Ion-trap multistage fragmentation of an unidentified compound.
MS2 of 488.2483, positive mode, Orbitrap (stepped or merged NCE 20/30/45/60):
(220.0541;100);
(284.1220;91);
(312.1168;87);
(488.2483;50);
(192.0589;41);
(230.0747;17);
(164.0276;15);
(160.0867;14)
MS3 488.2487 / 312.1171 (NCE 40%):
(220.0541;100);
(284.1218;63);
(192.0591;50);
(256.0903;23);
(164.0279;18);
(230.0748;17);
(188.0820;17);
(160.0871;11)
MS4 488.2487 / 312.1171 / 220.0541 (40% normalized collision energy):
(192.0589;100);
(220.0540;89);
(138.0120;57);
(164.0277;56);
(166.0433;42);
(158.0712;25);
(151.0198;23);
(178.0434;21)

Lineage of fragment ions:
C28H34N5OS+, minus C11H16N2 gives C17H18N3OS+, minus C7H8 gives C10H10N3OS+
{"adduct": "[M+H]+", "formula": "C28H33N5OS", "name": "2-{3-[4-(3-METHYLPHENYL)PIPERAZINE-1-CARBONYL]PIPERIDIN-1-YL}-3-[(4-METHYLPHENYL)SULFANYL]PYRAZINE", "smiles": "c1ccc(N2CCN(C(=O)C3CCCN(c4nccnc4Sc4ccc(C)cc4)C3)CC2)cc1C"}
